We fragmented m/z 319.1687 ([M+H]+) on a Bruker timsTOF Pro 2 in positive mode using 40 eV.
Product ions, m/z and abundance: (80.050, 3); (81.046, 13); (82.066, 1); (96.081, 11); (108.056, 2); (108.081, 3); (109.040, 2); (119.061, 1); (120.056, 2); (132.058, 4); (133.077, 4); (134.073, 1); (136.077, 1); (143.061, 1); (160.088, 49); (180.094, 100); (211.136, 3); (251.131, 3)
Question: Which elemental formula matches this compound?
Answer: C15H19FN6O
Question: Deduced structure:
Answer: CN(CC1CC(F)CN1c1cccnn1)C(=O)Cn1cccn1
